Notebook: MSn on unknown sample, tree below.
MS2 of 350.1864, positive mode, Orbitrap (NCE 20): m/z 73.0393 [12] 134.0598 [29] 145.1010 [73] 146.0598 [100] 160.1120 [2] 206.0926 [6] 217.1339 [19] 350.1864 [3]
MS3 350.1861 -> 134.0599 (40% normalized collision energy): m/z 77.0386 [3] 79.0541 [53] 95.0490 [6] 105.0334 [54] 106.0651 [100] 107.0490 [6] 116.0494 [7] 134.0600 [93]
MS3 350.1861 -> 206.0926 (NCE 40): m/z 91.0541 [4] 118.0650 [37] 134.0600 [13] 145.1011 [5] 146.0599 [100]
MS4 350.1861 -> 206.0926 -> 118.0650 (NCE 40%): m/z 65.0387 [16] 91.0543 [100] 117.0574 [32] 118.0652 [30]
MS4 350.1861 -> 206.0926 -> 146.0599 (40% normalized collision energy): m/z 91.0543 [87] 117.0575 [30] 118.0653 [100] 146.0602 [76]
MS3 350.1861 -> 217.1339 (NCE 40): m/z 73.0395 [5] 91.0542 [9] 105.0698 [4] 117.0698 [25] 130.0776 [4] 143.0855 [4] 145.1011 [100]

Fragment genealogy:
C21H24N3O2+ -(C13H16N2O)-> C8H8NO+
C21H24N3O2+ -(C11H12)-> C10H12N3O2+ -(C2H4N2O2)-> C8H8N+
C21H24N3O2+ -(C11H12)-> C10H12N3O2+ -(CH4N2O)-> C9H8NO+
C21H24N3O2+ -(C8H7NO)-> C13H17N2O+
ADDUCT: [M+H]+
FORMULA: C21H23N3O2
SMILES: O=C1Cc2cc(CNC(=O)NC3CCCCc4ccccc43)ccc2N1
